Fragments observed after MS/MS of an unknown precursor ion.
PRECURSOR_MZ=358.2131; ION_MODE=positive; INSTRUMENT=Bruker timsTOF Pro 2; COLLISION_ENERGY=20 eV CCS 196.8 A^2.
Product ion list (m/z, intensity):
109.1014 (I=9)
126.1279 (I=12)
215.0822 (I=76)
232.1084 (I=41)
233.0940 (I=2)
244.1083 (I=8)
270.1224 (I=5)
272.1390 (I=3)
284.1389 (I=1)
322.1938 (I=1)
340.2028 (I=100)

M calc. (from [M+H]+): 358.2131 - 1.0073 = 357.2058 Da
41 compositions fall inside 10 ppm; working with C20H27N3O3 (+1.6 ppm; RDBE 9).
How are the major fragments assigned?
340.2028 C20H26N3O2+, loss of water (H2O)
272.1390 C15H18N3O2+, loss of C5H10O
270.1224 C15H16N3O2+, loss of C5H12O
244.1083 C13H14N3O2+, loss of C7H14O
232.1084 C12H14N3O2+, loss of C8H14O
215.0822 C12H11N2O2+, loss of C8H17NO
126.1279 C8H16N+, loss of C12H12N2O3
109.1014 C8H13+, loss of C12H15N3O3
Candidate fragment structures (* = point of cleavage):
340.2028 *C(C(C)C)C1(CNC(=O)c2nc(-c3cccc(OC)c3)[nH]c2C)CC1
244.1083 *CNC(=O)c1nc(-c2cccc(OC)c2)[nH]c1C
232.1084 *NC(=O)c1nc(-c2cccc(OC)c2)[nH]c1C
215.0822 *C(=O)c1nc(-c2cccc(OC)c2)[nH]c1C
Result: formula C20H27N3O3, SMILES COc1cccc(-c2nc(C(=O)NCC3(C(O)C(C)C)CC3)c(C)[nH]2)c1
